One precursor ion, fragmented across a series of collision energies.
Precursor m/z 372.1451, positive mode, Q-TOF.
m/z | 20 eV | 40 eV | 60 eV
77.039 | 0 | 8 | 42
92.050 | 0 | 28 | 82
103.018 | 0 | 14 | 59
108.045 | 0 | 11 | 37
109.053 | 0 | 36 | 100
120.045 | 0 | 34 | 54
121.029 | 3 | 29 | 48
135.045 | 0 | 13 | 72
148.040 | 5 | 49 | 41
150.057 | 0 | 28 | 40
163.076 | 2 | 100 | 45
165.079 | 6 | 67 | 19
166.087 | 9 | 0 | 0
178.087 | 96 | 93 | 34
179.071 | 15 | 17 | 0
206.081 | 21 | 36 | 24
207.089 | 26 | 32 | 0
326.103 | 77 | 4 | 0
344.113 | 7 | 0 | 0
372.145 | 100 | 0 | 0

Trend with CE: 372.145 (C20H22NO6+) dominant early, 109.053 (C6H7NO+) dominant late.
ADDUCT: [M+H]+
FRAGMENTS: 326.103 C18H16NO5+, 207.089 C11H13NO3+, 206.081 C11H12NO3+, 179.071 C10H11O3+, 178.087 C10H12NO2+, 165.079 C9H11NO2+, 163.076 C10H11O2+, 150.057 C8H8NO2+
FORMULA: C20H21NO6
SMILES: CCOC(=O)c1ccc(OCC(=O)Nc2ccc3c(c2)OCCCO3)cc1
